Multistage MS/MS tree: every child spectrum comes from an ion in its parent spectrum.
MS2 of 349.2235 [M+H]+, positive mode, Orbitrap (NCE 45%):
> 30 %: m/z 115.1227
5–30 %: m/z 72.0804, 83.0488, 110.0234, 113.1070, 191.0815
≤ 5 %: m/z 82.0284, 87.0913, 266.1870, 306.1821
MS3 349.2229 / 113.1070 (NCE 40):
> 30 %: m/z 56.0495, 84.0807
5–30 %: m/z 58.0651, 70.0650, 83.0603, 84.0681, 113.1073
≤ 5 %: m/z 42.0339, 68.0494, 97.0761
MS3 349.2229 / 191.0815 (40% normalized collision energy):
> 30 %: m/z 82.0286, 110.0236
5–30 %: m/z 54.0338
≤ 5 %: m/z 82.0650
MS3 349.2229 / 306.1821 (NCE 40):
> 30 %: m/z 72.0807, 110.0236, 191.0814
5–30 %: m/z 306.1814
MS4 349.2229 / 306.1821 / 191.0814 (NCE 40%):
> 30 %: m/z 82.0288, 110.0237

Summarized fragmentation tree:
C18H29N4O3+, minus C12H16N2O3 gives C6H13N2+
C18H29N4O3+, minus C8H18N2O gives C10H11N2O2+
C18H29N4O3+, minus C2H5N gives C16H24N3O3+, minus C6H13NO gives C10H11N2O2+
Question: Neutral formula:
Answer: C18H28N4O3
Question: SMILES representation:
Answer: CCN1CCN(C(=O)CC2CCN(C(=O)c3ocnc3C)CC2)CC1
